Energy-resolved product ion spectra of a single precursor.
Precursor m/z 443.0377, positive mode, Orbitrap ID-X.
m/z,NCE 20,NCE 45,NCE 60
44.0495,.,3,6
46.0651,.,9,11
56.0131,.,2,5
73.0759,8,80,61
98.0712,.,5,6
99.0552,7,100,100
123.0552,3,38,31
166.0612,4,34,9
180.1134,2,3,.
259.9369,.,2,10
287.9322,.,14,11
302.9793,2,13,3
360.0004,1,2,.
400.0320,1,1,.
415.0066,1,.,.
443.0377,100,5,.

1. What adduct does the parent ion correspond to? [M+H]+
2. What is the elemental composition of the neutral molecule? C16H16FIN4O2
3. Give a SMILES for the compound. CN(C)C=Nc1cc(=O)n(C2CC2)c(=O)n1-c1ccc(I)cc1F
